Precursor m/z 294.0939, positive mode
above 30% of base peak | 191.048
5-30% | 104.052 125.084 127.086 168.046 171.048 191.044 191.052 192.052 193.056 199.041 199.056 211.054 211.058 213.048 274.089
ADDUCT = [M+H]+
CANDIDATE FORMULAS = C10H19N3O3S2 (-0.5 ppm), C12H18Cl2FN3 (+1.5 ppm), C7H18ClF2N5OS (-7.6 ppm); 40 CHNOPSFCl formulas within 10 ppm
FORMULA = C10H19N3O3S2
FRAGMENTS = 211.058 C6H15N2O2S2+, 191.048 C6H11N2O3S+, 127.086 C6H11N2O+, 104.052 C4H10NS+
GROUPS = sulfonamide; urea; thioether
NAME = 3-cyclopropyl-1-[2-(thiomorpholine-4-sulfonyl)ethyl]urea
SMILES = N(C(=O)NCCS(=O)(=O)N1CCSCC1)C1CC1
INSTRUMENT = Bruker timsTOF Pro 2
COLLISION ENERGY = 20 eV
